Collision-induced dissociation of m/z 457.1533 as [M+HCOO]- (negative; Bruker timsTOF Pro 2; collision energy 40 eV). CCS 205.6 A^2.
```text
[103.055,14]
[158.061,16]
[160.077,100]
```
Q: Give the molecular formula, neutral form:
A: C23H25ClN2O3
Q: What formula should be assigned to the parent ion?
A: C24H26ClN2O5-
Q: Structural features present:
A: amide, lactam, benzene ring, aryl chloride
Q: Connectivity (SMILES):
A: CN1CC(C(=O)NCC2(c3cccc(Cl)c3)CCOCC2)c2ccccc2C1=O
